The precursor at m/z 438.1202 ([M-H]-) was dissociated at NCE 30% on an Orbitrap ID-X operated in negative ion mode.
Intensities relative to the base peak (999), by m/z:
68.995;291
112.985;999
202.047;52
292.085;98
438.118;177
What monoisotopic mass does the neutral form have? 439.1274
What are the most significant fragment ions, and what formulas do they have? 292.085 C14H15ClN3O2-; 68.995 CF3-
Which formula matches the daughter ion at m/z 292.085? C14H15ClN3O2-
Precursor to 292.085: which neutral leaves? C7H5F3
What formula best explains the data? C21H21ClF3N3O2
Sum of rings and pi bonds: 11
Record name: CCR2 antagonist 4
Any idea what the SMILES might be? O=C(CNC(=O)c1cccc(C(F)(F)F)c1)NC1CCN(Cc2ccc(Cl)cc2)C1
